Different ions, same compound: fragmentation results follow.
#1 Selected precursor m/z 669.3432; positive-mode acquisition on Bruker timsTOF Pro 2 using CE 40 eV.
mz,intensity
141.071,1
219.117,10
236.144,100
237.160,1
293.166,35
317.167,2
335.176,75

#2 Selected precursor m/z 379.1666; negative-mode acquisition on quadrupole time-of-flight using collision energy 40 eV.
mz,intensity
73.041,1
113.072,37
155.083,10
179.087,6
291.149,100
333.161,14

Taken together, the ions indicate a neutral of 334.1680 from 669.3432 as [2M+H]+, 334.1684 from 379.1666 as [M+HCOO]-.
Which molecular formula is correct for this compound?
C21H22N2O2
Q: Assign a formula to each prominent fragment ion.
from the [2M+H]+ precursor, 335.176 C21H23N2O2+, 293.166 C19H21N2O+, 236.144 C17H18N+, 219.117 C17H15+
Predicted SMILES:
CC(=O)NCC(=O)NCC1CC2c3ccccc3C1c1ccccc12
